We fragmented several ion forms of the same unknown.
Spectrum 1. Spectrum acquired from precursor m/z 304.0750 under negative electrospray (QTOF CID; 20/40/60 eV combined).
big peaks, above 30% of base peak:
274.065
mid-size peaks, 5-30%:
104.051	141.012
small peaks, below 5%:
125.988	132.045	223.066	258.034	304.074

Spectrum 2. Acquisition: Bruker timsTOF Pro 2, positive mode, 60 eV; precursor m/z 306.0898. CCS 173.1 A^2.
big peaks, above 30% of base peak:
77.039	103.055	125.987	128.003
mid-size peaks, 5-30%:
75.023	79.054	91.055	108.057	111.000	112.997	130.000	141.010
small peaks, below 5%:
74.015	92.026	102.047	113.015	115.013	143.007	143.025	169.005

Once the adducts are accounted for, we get 305.0823 from 304.0750 as [M-H]-, 305.0825 from 306.0898 as [M+H]+.
1. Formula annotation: C16H16ClNO3
2. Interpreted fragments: from the [M-H]- precursor, 274.065 C15H13ClNO2-, 141.012 C7H6ClO-, 125.988 C6H3ClO-, 104.051 C7H6N-
3. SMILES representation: COc1cc(C(=O)NC(CO)c2ccccc2)ccc1Cl
